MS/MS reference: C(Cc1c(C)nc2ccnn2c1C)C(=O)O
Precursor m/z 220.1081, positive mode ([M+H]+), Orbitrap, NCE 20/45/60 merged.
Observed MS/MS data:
(53.038, 7%) | (93.057, 8%) | (94.065, 5%) | (119.060, 3%) | (133.076, 2%) | (134.084, 10%) | (147.079, 7%) [C8H9N3+] | (148.087, 2%) [C8H10N3+] | (160.087, 36%) [C9H10N3+] | (161.095, 29%) [C9H11N3+] | (174.103, 2%) [C10H12N3+] | (178.097, 3%) [C9H12N3O+] | (202.097, 4%) [C11H12N3O+] | (220.108, 100%) [C11H14N3O2+]
